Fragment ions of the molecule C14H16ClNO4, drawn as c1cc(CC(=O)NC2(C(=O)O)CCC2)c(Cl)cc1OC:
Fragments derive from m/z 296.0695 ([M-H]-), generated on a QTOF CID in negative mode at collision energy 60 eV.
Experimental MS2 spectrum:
m/e height Ion
86.024 577 C3H4NO2-
94.028 29 C5H4NO-
96.045 447 C5H6NO-
114.057 999 C5H8NO2-
146.024 42 C8H4NO2-
